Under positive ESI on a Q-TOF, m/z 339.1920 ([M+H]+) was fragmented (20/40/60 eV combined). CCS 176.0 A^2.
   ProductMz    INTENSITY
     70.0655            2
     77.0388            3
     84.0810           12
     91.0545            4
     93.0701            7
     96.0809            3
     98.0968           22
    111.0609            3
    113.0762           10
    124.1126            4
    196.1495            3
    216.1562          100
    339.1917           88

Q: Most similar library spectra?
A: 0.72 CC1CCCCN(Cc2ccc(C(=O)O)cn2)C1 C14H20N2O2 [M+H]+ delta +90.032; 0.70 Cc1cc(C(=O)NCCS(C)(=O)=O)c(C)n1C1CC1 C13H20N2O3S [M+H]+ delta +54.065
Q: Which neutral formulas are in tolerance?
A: C18H30N2S2 (-0.9 ppm), C15H28F2N2O2S (+2.3 ppm), C12H27ClN6O3 (+4.2 ppm), C18H27FN2OS (+5.7 ppm), C15H25F3N2O3 (+8.9 ppm); 34 CHNOPSFCl formulas within 10 ppm
Q: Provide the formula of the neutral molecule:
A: C15H28F2N2O2S
Q: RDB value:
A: 2
Q: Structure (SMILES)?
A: CCS(=O)(=O)N(C)C1CCN(CC2CCC(F)(F)CC2)CC1
